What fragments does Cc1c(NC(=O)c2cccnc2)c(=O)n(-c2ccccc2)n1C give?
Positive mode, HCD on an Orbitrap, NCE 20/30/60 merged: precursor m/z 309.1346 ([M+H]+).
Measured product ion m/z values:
major (above 30% of base peak)	106.0286 [C6H4NO+],78.0336 [C5H4N+],291.1247 [C17H15N4O+]
moderate (5-30%)	309.1360,96.0442 [C5H6NO+],159.0553,92.0493,157.0760 [C10H9N2+]
minor (below 5%)	51.0228,159.0916 [C10H11N2+],131.0603
